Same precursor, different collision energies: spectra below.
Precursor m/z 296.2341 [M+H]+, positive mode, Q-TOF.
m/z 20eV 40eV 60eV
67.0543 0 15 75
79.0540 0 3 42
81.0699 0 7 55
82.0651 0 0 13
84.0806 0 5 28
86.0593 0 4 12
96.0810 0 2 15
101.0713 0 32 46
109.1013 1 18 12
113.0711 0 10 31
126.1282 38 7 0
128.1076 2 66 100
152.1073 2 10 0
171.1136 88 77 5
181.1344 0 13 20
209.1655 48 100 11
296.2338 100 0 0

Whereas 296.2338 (C16H30N3O2+) is the most intense fragment under gentle conditions, 128.1076 (C7H14NO+) prevails under harsh ones.
Formula: C16H29N3O2
Smiles: CC(CN1CCOCC1)NC(=O)N1CCCC1C1CCC1
